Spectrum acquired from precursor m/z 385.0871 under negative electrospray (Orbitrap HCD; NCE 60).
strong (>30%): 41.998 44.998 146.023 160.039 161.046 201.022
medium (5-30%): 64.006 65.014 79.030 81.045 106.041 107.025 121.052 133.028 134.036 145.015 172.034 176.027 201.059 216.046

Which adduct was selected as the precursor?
[M+HCOO]-
Q: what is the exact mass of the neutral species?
340.0902
What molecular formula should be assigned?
C15H15ClF2N4O
Identify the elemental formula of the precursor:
C16H16ClF2N4O3-
Main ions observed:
161.046 C7H5N4O-; 160.039 C7H4N4O-; 146.023 C6H2N4O-; 134.036 C6H4N3O-; 41.998 CNO-
Substructures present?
urea, benzene ring, pyrazole, aryl chloride
What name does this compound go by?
3-(4-chlorophenyl)-N-[5-(difluoromethyl)-1-methyl-1H-pyrazol-4-yl]azetidine-1-carboxamide
Structural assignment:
Cn1ncc(NC(=O)N2CC(c3ccc(Cl)cc3)C2)c1C(F)F
